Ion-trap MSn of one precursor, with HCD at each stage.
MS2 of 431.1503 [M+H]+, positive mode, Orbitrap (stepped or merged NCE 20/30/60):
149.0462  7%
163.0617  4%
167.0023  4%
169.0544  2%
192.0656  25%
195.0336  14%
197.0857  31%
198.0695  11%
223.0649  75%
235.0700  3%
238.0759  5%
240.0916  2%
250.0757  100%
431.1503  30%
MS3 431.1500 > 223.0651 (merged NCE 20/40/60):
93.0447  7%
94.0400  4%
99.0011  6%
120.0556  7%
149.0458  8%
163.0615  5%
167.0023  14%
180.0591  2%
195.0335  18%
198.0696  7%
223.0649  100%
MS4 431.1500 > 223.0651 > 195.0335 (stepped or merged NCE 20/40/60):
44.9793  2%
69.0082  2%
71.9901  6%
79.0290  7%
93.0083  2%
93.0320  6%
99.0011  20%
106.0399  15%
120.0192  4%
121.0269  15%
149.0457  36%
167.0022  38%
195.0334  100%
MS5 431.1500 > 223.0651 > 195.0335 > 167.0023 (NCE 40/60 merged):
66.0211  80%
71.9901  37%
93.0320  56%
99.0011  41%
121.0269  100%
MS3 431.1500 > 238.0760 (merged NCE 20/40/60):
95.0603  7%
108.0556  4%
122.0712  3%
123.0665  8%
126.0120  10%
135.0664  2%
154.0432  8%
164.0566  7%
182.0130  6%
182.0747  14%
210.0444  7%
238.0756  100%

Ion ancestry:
C19H23N6O4S+ -(C10H11NO3)-> C9H12N5OS+
- From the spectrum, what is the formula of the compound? C19H22N6O4S
- What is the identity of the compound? N-(3,4-DIMETHOXYPHENYL)-2-[3-OXO-7-(THIOMORPHOLIN-4-YL)-2H,3H-[1,2,4]TRIAZOLO[4,3-A]PYRIMIDIN-2-YL]ACETAMIDE
- Suggested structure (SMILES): COc1ccc(NC(=O)Cn2nc3nc(N4CCSCC4)ccn3c2=O)cc1OC
